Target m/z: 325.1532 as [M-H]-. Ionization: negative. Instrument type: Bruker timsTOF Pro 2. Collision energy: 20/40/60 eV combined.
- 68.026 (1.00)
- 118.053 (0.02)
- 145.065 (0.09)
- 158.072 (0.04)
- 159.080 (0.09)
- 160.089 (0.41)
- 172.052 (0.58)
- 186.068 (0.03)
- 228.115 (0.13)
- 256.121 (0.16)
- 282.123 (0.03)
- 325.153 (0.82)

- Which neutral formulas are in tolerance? C15H18N8O (+0.4 ppm), C14H31ClN2S2 (-3.8 ppm), C13H23N6O2P (-4.7 ppm); 38 CHNOPSFCl formulas within 10 ppm
- What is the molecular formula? C15H18N8O
- Main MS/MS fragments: 256.121 C13H14N5O-, 228.115 C13H14N3O-, 159.080 C11H11O-, 158.072 C9H8N3-, 145.065 C10H9O-, 68.026 C2H2N3-
- Molecular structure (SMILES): Cc1ccc(NC(=O)CCCn2cncn2)cc1-n1nnnc1C
